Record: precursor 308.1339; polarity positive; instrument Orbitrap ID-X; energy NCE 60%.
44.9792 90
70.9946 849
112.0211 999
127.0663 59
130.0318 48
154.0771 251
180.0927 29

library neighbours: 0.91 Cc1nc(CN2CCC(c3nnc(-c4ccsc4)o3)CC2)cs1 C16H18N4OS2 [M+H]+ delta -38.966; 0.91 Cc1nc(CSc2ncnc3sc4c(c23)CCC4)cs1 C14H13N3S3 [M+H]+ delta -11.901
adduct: [M+H]+
formula: C14H18FN5S
precursor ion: C14H19FN5S+
fragments: 154.0771 C7H9FN3+, 112.0211 C5H6NS+
groups: tertiary amine; piperazine; thiazole; pyrimidine; aryl fluoride
smiles: Cc1nc(CN2CCN(c3ncnc(C)c3F)CC2)cs1
